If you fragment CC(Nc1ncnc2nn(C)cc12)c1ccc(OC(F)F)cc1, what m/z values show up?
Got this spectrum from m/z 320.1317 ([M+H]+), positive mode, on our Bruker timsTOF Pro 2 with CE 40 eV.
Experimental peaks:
Mass	103.055	121.065	123.065	131.050	133.051	150.078	171.063
int	0.09	0.43	0.07	0.03	0.33	1.00	0.42
